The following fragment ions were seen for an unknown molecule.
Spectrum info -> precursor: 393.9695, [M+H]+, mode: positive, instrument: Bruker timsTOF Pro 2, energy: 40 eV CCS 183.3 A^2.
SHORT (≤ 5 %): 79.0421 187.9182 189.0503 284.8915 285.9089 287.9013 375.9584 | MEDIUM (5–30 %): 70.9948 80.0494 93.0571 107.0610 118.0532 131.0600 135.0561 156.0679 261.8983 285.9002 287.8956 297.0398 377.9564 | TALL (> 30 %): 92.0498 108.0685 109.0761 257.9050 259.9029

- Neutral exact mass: 392.9605
- Precursor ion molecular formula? C15H13BrN3OS2+
- Annotate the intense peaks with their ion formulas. 257.9050 C8H5BrNS2+, 135.0561 C7H7N2O+, 131.0600 C8H7N2+, 109.0761 C6H9N2+, 108.0685 C6H8N2+, 107.0610 C6H7N2+, 92.0498 C6H6N+, 80.0494 C5H6N+
- Ion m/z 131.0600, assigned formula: C8H7N2+
- Which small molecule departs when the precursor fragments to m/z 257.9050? C7H8N2O
- Which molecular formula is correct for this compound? C15H12BrN3OS2
- IHD? 11
- Functional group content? amide, pyridine, thiophene, thiazole, aryl bromide
- Annotation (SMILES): O=C(Cc1csc(-c2cc(Br)cs2)n1)NCc1ccncc1
